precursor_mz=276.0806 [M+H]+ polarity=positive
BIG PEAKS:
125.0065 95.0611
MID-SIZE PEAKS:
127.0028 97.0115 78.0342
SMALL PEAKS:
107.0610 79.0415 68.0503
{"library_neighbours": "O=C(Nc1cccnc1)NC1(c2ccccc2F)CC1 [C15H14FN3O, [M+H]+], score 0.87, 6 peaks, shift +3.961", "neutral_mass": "275.0728", "formula": "C13H13N3O2S", "fragments": "125.0065 C6H5OS+; 97.0115 C5H5S+; 95.0611 C5H7N2+; 78.0342 C5H4N+", "smiles": "c1cc(C)sc1C(=O)NCC(=O)Nc1ccncc1", "instrument": "Bruker timsTOF Pro 2", "collision_energy": "60 eV", "ccs": "167.1"}
